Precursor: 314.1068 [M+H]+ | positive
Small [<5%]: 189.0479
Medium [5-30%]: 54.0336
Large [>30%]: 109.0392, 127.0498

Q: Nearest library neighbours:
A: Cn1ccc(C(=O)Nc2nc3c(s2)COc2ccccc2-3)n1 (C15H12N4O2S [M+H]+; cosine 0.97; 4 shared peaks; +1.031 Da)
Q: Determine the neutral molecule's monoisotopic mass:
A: 313.0997
Q: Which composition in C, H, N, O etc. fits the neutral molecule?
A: C15H15N5OS
Q: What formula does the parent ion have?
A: C15H16N5OS+
Q: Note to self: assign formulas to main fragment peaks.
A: 109.0392 C5H5N2O+
Q: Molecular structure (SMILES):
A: Cc1csc(Nc2ccc(NC(=O)c3ccn(C)n3)cc2)n1
Q: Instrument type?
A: Orbitrap ID-X
Q: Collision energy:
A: NCE 60
